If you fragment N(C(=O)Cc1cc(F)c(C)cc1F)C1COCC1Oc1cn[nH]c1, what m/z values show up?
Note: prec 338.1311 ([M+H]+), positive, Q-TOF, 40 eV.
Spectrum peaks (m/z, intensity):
ms2 <- data.frame(mz = c(80.0499, 85.0401, 86.0607, 97.0401, 101.0390, 107.0606, 109.0398, 123.0556, 126.0670, 135.0561, 141.0518, 143.0834, 153.0663, 170.0933, 186.0738, 238.1040),
  intensity = c(25, 59, 33, 31, 39, 82, 27, 53, 40, 80, 1000, 25, 25, 128, 42, 116),
  label = c("C5H6N+", "C3H5N2O+", "C4H8NO+", "C4H5N2O+", "C8H5+", "C6H7N2+", "C5H5N2O+", "C6H7N2O+", NA, NA, "C8H7F2+", "C6H11N2O2+", "C7H9N2O2+", NA, "C9H10F2NO+", "C13H14F2NO+"))
Collision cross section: 171.5
